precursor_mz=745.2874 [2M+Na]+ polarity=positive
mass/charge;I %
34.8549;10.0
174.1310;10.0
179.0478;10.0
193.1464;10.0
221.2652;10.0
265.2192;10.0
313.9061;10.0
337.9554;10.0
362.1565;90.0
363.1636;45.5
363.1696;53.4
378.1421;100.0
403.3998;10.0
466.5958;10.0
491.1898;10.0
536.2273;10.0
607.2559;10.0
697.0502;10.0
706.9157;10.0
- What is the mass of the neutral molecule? 361.1501
- Candidate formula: C17H22F3NO4
- Key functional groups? ester; amide; methoxy; furan; trifluoromethyl
- Structure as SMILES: COC(=O)C(CNC(=O)c1c(C(F)(F)F)coc1C)CC1CCCC1
- Which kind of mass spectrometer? Bruker timsTOF Pro 2
- Collision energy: 20 eV
- CCS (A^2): 254.8
